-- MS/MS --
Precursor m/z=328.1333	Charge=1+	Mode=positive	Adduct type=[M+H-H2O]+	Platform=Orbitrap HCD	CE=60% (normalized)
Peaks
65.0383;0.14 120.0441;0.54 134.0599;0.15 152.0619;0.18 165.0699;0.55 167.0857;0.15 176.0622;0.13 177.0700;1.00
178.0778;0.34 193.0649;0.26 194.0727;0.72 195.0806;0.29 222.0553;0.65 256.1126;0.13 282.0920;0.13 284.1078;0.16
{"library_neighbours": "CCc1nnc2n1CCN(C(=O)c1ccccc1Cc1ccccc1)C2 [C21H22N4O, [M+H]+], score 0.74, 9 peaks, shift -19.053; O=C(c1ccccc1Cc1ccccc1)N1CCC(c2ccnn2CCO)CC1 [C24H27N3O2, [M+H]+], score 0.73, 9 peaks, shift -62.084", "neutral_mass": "345.1365", "formula": "C22H19NO3", "fragments": "284.1078 C20H14NO+, 222.0553 C14H8NO2+, 193.0649 C14H9O+, 167.0857 C13H11+, 165.0699 C13H9+, 152.0619 C12H8+, 134.0599 C8H8NO+, 120.0441 C7H6NO+", "groups": "amide, ketone, benzene ring", "name": "2-benzoyl-N-(2-ethoxyphenyl)benzamide", "smiles": "CCOc1ccccc1NC(=O)c1ccccc1C(=O)c1ccccc1"}
